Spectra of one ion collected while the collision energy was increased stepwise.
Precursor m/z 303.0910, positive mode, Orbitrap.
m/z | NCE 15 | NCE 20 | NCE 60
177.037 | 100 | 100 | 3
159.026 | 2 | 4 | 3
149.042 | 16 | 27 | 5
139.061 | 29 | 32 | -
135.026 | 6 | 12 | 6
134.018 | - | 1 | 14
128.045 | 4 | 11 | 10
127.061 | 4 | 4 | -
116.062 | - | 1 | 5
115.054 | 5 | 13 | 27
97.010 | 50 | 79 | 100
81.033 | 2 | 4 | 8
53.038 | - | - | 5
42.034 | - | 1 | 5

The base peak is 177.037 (C10H9OS+) when the collision energy is low and 97.010 (C5H5S+) when it is high.
Q: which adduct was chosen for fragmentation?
[M+H]+
Which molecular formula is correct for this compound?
C14H14N4O2S
Can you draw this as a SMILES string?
N(Cc1ccoc1)(Cc1cccs1)C(=O)c1cn(C)nn1
